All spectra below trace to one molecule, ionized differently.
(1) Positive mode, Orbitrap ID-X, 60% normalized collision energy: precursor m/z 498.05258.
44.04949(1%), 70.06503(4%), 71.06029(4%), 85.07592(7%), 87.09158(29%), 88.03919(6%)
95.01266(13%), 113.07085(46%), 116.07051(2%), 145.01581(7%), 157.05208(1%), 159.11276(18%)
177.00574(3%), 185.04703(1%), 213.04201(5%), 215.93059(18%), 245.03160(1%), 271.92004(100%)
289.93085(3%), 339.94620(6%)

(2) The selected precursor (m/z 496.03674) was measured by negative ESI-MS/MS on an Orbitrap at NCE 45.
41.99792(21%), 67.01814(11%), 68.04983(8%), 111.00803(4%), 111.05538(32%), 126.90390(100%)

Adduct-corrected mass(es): 497.0453 from 498.05258 as [M+H]+, 497.0440 from 496.03674 as [M-H]-.
FORMULA: C19H20IN3O5
FRAGMENTS: from the [M+H]+ precursor, 271.92004 C8H3INO2+; 215.93059 C6H3IN+; 159.11276 C7H15N2O2+; 113.07085 C5H9N2O+; 87.09158 C4H11N2+
SMILES: CCOC(=O)N1CCN(C(=O)c2cc(I)ccc2NC(=O)c2ccco2)CC1
